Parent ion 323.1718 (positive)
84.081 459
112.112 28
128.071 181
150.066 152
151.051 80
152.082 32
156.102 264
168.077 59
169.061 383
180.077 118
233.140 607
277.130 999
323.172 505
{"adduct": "[M+H]+", "formula": "C15H22N4O4", "diagnostic_ions": "84.081 = tetrahydropyridinium (piperidine type)", "smiles": "C1COc2cc(C(=O)NC3CCN(C(=O)OCC)CC3)nn2C1", "instrument": "Orbitrap ID-X", "collision_energy": "20% (normalized)"}
